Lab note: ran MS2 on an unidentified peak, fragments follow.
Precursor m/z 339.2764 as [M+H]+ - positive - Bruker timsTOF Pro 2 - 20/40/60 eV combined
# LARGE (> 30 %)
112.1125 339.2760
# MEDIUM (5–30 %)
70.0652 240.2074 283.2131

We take [M+H]+, so the intact neutral weighs 339.2764 - 1.0073 = 338.2691 Da.
Within 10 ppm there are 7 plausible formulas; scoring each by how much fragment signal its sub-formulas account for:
C11H34N10S +0.8 ppm, 94%
C18H34N4O2 +2.8 ppm, 100%
C11H31FN10O +7.4 ppm, 100%
C23H34N2 -9.1 ppm, 88%
Rather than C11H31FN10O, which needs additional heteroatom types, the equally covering C18H34N4O2 is selected (+2.8 ppm, RDBE 4).
Assigned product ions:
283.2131 C14H27N4O2+, loss of butene (C4H8)
240.2074 C13H26N3O+, loss of C5H9NO
112.1125 C7H14N+, loss of C11H21N3O2
70.0652 C4H8N+, loss of C14H27N3O2; pyrrolinium (proline/pyrrolidine immonium)
Fragment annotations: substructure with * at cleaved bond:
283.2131 *NC(=O)N1CCC(NC(=O)C2CCCN2CCC)CC1
240.2074 *N1CCC(NC(=O)C2CCCN2CCC)CC1
112.1125 *C1CCCN1CCC
70.0652 *NC(C)(C)C
The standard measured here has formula C18H34N4O2 and structure CCCN1CCCC1C(=O)NC1CCN(C(=O)NC(C)(C)C)CC1.
